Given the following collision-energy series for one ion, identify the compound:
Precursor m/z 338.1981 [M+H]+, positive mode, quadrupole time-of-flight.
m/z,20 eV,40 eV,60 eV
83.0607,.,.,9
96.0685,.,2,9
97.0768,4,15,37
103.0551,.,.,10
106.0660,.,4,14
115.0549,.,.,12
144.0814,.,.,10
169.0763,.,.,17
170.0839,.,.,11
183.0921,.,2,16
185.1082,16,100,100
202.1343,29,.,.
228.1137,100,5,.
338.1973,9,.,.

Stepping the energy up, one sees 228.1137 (C13H14N3O+) lose its lead to 185.1082 (C12H13N2+).
Formula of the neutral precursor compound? C19H23N5O. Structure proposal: Cn1ccnc1CC(NC(=O)NCCn1cccc1)c1ccccc1. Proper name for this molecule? 1-[2-(1-methyl-1H-imidazol-2-yl)-1-phenylethyl]-3-[2-(1H-pyrrol-1-yl)ethyl]urea.
